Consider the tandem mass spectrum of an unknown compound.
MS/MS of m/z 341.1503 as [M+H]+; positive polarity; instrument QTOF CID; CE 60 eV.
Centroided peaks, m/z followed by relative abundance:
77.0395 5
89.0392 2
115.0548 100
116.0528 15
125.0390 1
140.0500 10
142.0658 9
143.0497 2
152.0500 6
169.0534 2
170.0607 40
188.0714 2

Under [M+H]+, neutral M equals 341.1503 - 1.0073 = 340.1430 Da.
How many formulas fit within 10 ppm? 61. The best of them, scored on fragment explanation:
C12H20N8O2S +0.1 ppm, 89%
C19H20N2O4 +2.1 ppm, 92%
C17H17FN6O -5.2 ppm, 91%
Coverage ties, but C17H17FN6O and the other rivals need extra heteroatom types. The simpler C19H20N2O4 is right (+2.1 ppm; RDBE 11).
The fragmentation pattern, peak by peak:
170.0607 C11H8NO+, loss of C8H13NO3
152.0500 C11H6N+, loss of C8H15NO4
142.0658 C10H8N+, loss of C9H13NO4
140.0500 C10H6N+, loss of C9H15NO4
77.0395 C6H5+, loss of C13H16N2O4; phenyl
So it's COC(=O)C1(C)CCCN1C(=O)c1ccc(Oc2ccccc2)cn1, which fits C19H20N2O4.
